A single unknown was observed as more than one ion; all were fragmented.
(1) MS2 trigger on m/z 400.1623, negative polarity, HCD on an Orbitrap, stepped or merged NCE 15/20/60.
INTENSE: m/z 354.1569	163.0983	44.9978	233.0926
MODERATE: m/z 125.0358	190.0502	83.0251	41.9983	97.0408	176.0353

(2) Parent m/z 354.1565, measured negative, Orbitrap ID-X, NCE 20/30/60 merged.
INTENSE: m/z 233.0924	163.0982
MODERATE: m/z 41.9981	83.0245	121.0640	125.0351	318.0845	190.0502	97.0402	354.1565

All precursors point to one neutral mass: 355.1641 from 400.1623 as [M+HCOO]-; 355.1638 from 354.1565 as [M-H]-.
Give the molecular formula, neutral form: C18H21N5O3
Assign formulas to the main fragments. from the [M-H]- precursor, 233.0924 C12H13N2O3-; 163.0982 C8H11N4-; 121.0640 C6H7N3-; 83.0245 C3H3N2O-; 41.9981 CNO-
Inferred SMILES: COc1ccccc1C(=O)NCC(=O)N1CCn2c(nnc2C2CC2)C1
